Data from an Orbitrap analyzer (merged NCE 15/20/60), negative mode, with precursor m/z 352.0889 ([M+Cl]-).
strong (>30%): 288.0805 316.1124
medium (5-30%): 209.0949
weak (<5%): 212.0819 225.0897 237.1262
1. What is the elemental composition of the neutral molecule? C16H19N3O2S
2. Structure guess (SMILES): Cc1nc(Nc2ccc(S(C)(=O)=O)cc2)cc(C2CCC2)n1
